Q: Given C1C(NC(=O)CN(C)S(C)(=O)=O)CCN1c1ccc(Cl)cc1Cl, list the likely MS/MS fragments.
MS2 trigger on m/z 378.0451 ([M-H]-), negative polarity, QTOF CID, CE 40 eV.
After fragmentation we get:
# Large [above 30% of base peak]
300.067 [C13H16Cl2N3O-]
# Medium [5-30%]
78.987 [CH3O2S-], 87.057 [C3H7N2O-], 127.087 [C6H11N2O-]
# Small [below 5%]
63.963 [O2S-], 159.973 [C6H4Cl2N-], 183.973 [C8H4Cl2N-]
